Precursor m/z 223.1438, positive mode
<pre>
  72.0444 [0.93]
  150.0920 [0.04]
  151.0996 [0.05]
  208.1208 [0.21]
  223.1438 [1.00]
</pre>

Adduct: [M]+
Formula: C12H19N2O2+
Fragments: 208.1208 C11H16N2O2+, 151.0996 C9H13NO+, 72.0444 C3H6NO+
Class: Phenoxy compounds
Groups: quaternary ammonium; carbamate; benzene ring
Smiles: CN(C)C(=O)Oc1cccc([N+](C)(C)C)c1
Name: Neostigmine
Instrument: Orbitrap ID-X
Collision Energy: NCE 20/45/60 merged
